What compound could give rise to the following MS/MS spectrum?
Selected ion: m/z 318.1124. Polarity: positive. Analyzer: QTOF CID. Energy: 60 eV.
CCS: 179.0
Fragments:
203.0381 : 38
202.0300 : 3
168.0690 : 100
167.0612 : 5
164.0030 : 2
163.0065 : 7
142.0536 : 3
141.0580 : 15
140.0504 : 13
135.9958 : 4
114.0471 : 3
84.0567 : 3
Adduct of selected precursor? [M+H]+
Molecular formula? C15H16ClN5O
SMILES: COC1CC(c2nncn2C)N(c2ccc(C#N)c(Cl)c2)C1
